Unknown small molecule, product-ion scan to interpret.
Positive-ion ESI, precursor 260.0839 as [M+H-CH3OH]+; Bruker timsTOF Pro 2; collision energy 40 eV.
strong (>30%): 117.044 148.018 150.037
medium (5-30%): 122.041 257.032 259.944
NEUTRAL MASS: 291.1019
PRECURSOR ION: C13H11FN3O2+
FORMULA: C14H14FN3O3
RDBE: 9
GROUPS: ester, methoxy, aniline nitrogen, benzene ring, aryl fluoride
SMILES: COC(=O)c1c(F)cccc1NCc1nnc(C2CC2)o1
